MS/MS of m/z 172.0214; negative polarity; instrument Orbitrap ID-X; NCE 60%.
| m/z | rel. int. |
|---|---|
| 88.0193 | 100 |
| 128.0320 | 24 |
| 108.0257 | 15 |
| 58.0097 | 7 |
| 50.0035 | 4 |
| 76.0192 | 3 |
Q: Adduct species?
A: [M-H]-
Q: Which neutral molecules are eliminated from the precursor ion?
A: CO2 (carbon dioxide) to 128.0320
Q: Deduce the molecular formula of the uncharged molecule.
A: C7H5F2NO2
Q: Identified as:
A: 6-(DIFLUOROMETHYL)NICOTINIC ACID
Q: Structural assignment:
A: O=C(O)c1ccc(C(F)F)nc1
